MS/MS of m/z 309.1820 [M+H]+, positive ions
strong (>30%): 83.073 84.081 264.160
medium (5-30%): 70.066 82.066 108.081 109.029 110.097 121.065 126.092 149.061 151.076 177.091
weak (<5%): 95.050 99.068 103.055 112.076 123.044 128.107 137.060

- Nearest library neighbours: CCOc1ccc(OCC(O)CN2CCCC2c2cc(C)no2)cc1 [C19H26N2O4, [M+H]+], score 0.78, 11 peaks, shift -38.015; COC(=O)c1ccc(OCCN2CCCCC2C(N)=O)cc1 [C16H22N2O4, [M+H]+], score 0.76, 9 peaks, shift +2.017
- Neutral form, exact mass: 308.1736
- From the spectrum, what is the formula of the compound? C16H24N2O4
- Fragment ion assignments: 264.160 C15H22NO3+; 84.081 C5H10N+; 83.073 C5H9N+
- Which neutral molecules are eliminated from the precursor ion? CH3NO (formamide (or NH3 + CO)) to 264.160
- Diagnostic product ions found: 70.066 = pyrrolinium (proline/pyrrolidine immonium)
- Proper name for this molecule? 1-[3-(4-ethoxyphenoxy)-2-hydroxypropyl]pyrrolidine-2-carboxamide
- Putative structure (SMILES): CCOc1ccc(OCC(O)CN2CCCC2C(N)=O)cc1
- Instrument: Bruker timsTOF Pro 2
- Collision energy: 40 eV
- CCS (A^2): 178.4
